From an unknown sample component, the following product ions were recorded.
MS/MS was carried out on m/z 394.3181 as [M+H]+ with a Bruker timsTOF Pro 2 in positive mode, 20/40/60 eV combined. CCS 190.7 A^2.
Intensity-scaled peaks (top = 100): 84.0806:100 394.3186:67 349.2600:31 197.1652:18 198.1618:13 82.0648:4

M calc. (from [M+H]+): 394.3181 - 1.0073 = 393.3108 Da
A 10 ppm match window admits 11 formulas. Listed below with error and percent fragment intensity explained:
C21H39N5O2 +1.1 ppm, 100%
C19H38F3N5 +7.4 ppm, 92%
C21H44FNO2S +8.0 ppm, 87%
C16H37F2N9 -8.1 ppm, 92%
Under C21H39N5O2, m/z 198.1618 reads as C10H20N3O+; under C19H38F3N5 it has no valid formula.
Looks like C21H39N5O2 is the answer: fragments fit, +1.1 ppm, RDBE 5.
Fragment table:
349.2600 C19H33N4O2+, loss of dimethylamine or ethylamine (C2H7N)
198.1618 C10H20N3O+, loss of C11H20N2O
197.1652 C11H21N2O+, loss of C10H19N3O
84.0806 C5H10N+, loss of C16H30N4O2
82.0648 C5H8N+, loss of C16H32N4O2
Fragmentation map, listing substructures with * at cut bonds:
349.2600 *C1(CNC(=O)N2CCN(C(=O)C3CCCN3C)CC2)CCCCCC1
198.1618 *N1CCN(C(=O)C2CCCN2C)CC1
197.1652 *C(=O)NCC1(N(C)C)CCCCCC1
84.0806 *C1CCCN1C
Result: N-{[1-(dimethylamino)cycloheptyl]methyl}-4-(1-methylpyrrolidine-2-carbonyl)piperazine-1-carboxamide | C21H39N5O2 | CN1CCCC1C(=O)N1CCN(C(=O)NCC2(N(C)C)CCCCCC2)CC1
